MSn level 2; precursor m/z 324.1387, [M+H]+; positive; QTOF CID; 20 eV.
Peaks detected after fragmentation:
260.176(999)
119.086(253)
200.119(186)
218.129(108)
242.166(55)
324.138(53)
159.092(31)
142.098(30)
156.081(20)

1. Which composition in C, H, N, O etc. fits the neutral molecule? C15H21N3O3S
2. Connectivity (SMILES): CCCn1c(CO)nnc1S(=O)(=O)Cc1c(C)cccc1C
